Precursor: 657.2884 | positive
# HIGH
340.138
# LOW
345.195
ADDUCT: [2M+Na]+
NEUTRAL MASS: 317.1488
FORMULA: C15H19N5O3
INSTRUMENT: Bruker timsTOF Pro 2
COLLISION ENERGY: 40 eV
CCS: 255.4
